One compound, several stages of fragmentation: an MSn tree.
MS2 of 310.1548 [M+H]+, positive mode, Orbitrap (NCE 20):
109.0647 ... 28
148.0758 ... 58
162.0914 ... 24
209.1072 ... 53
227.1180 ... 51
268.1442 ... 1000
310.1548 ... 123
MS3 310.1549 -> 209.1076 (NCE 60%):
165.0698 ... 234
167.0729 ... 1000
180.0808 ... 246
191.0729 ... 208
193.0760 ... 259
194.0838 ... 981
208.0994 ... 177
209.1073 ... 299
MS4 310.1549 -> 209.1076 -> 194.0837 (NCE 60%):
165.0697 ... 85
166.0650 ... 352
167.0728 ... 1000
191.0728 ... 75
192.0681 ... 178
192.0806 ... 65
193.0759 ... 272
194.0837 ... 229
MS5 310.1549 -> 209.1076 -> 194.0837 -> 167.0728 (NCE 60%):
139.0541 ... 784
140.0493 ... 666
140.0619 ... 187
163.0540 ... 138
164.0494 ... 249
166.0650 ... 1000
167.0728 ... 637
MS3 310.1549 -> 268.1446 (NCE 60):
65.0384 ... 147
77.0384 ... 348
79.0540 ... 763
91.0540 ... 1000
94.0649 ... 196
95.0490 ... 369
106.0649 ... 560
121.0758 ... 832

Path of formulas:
C18H20N3O2+ -(C4H7NO2)-> C14H13N2+ -(CH3)-> C13H10N2+ -(CHN)-> C12H9N+
C18H20N3O2+ -(C2H2O)-> C16H18N3O+
FORMULA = C18H19N3O2
SMILES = CC(=O)N(C(C)=O)c1ccc(N=Nc2ccccc2C)cc1C
NAME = Diacetazotol
